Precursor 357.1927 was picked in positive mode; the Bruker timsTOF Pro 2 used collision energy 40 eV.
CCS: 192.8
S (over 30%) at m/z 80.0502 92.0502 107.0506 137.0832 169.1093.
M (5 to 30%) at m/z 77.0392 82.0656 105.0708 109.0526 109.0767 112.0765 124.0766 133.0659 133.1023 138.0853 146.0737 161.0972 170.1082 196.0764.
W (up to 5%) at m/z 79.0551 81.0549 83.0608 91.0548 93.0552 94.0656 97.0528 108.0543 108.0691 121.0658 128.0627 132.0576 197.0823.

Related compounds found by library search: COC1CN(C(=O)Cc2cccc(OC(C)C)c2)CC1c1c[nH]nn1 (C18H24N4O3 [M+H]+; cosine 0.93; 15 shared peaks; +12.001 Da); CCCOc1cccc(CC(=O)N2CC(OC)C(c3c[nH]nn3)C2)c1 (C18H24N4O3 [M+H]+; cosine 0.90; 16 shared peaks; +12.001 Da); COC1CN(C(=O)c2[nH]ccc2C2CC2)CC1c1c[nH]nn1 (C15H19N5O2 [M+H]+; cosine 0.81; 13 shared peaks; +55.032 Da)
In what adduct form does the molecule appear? [M+H]+
Formulas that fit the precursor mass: C12H30ClN6O2P (-0.6 ppm), C19H24N4O3 (+1.6 ppm), C16H28N4O3S (-7.8 ppm); 52 CHNOPSFCl formulas within 10 ppm
Anyone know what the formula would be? C19H24N4O3
Elucidated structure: CC=CCOc1cccc(CC(=O)N2CC(OC)C(c3c[nH]nn3)C2)c1
